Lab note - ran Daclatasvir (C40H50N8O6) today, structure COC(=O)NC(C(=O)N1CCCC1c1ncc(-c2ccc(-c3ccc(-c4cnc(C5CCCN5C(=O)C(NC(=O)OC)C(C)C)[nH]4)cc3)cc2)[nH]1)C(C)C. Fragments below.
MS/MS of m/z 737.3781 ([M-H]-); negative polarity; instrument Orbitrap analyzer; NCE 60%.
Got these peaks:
# Big peaks [30-100%]
141.0660
# Mid-size peaks [5-30%]
98.0114	389.1756
# Small peaks [0-5%]
335.1289	361.1439	375.1600
